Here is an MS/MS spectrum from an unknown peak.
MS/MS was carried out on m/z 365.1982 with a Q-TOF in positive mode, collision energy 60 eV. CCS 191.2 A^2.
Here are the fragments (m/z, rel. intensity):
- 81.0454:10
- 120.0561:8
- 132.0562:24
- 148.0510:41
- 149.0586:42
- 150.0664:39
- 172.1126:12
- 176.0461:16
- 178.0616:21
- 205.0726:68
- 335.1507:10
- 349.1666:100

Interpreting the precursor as [M+H]+ gives M = 365.1982 - 1.0073, i.e. 364.1909 Da.
A 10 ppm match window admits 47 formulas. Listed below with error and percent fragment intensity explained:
C18H25FN4O3 -0.4 ppm, 69%
C21H24N4O2 +2.7 ppm, 97%
C18H28N4O2S -6.5 ppm, 69%
Consensus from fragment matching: C21H24N4O2 (+2.7 ppm error, RDBE 12).
Fragment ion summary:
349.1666 C20H21N4O2+, loss of CH4
205.0726 C9H9N4O2+, loss of C12H16
178.0616 C8H8N3O2+, loss of C13H17N
176.0461 C8H6N3O2+, loss of C13H19N
150.0664 C7H8N3O+, loss of C14H17NO
148.0510 C7H6N3O+, loss of C14H19NO
132.0562 C7H6N3+, loss of C14H19NO2
Putative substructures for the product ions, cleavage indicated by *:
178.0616 *C(=O)c1cc(=O)[nH]c2ncn(C)c12
176.0461 *C(=O)c1cc(=O)[nH]c2ncn(C)c12
150.0664 *c1cc(=O)[nH]c2ncn(C)c12
148.0510 *c1cc(=O)[nH]c2ncn(C)c12
Everything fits c12ncn(C)c1c(C(=O)N1CCc3ccc(C(C)(C)C)cc3C1)cc(=O)[nH]2, a C21H24N4O2 molecule.
